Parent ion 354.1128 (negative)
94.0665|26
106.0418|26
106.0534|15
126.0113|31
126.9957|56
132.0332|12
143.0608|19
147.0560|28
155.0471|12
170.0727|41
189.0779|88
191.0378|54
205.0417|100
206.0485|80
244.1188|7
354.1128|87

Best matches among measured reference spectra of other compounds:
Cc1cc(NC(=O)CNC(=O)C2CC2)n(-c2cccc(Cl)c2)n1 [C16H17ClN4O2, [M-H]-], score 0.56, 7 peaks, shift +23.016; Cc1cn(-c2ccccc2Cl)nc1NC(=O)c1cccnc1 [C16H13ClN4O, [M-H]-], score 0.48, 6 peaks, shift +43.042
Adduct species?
[M-H]-
Formula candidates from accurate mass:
C18H18ClN5O (+0.2 ppm), C14H24F2NO3PS (+5.1 ppm), C12H23Cl2N5O3 (+6.4 ppm), C10H18F5N3O5 (+9.6 ppm); 84 CHNOPSFCl formulas within 10 ppm
Which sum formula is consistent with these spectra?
C18H18ClN5O
Precursor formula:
C18H17ClN5O-
Write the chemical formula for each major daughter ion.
206.0485 C10H9ClN3-, 191.0378 C10H8ClN2-, 170.0727 C10H8N3-
Determine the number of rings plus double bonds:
12
Proposed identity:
(1R,2R)-N-[1-(3-chlorophenyl)-5-methyl-1H-pyrazol-3-yl]-2-(1-methyl-1H-pyrazol-4-yl)cyclopropane-1-carboxamide
Elucidated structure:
Cc1cc(NC(=O)C2CC2c2cnn(C)c2)nn1-c1cccc(Cl)c1
MS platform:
Bruker timsTOF Pro 2
Energy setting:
40 eV
CCS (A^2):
200.7
